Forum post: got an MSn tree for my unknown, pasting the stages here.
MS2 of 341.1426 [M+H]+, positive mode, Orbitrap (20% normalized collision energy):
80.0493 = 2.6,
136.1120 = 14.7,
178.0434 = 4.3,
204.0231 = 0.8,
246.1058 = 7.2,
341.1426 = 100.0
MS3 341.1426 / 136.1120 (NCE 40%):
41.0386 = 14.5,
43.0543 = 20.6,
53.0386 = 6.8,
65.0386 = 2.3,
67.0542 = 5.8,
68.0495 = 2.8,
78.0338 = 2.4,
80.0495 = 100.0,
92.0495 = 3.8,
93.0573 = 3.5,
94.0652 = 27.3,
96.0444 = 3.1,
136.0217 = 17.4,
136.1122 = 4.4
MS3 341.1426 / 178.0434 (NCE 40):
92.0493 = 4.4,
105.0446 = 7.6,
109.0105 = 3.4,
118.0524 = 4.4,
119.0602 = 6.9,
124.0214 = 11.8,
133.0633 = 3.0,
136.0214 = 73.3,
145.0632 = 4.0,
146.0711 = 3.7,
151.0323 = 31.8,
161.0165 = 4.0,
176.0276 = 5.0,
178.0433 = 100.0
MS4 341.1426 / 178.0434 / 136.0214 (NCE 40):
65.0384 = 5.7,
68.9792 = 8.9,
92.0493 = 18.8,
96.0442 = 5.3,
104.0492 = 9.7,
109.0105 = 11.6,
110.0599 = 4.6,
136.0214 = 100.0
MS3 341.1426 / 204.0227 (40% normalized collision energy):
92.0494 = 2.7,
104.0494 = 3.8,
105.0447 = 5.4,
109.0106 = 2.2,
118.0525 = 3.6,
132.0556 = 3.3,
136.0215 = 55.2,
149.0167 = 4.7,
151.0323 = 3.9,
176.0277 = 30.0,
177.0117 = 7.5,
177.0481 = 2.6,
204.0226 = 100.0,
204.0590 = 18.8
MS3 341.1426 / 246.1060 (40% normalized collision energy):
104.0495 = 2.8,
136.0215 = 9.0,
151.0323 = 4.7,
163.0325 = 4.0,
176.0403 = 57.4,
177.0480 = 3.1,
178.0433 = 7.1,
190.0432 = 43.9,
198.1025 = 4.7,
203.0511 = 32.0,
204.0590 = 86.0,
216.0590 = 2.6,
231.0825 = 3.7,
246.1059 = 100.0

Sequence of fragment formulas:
C18H21N4OS+, minus C9H7N3OS gives C9H14N+
C18H21N4OS+, minus C10H13NO gives C8H8N3S+, minus CH2N2 gives C7H6NS+
C18H21N4OS+, minus C9H15N gives C9H6N3OS+
C18H21N4OS+, minus C5H5NO gives C13H16N3S+
FORMULA: C18H20N4OS
SMILES: c1ccn(C(CC(C)C)C(=O)Nc2nc(-c3cccnc3)cs2)c1
